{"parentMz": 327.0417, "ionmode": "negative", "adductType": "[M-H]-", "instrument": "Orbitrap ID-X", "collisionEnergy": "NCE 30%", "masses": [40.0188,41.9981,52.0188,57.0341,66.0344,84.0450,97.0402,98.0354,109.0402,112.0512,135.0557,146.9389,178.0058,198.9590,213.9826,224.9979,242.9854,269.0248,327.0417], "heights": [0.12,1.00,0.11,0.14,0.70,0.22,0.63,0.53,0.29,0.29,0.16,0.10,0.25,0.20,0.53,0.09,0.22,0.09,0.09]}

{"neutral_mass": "328.0494", "candidate_formulas": "C13H14Cl2N4O2 (-1.2 ppm), C10H18FN2O3PS2 (+2.8 ppm), C12H18Cl2O6 (+2.8 ppm), C17H13FN2S2 (-4.4 ppm); 51 CHNOPSFCl formulas within 5 ppm", "formula": "C13H14Cl2N4O2", "groups": "amide, alcohol, benzene ring, aryl chloride", "smiles": "CC(NC(=O)Cn1cc(CO)nn1)c1ccc(Cl)cc1Cl"}
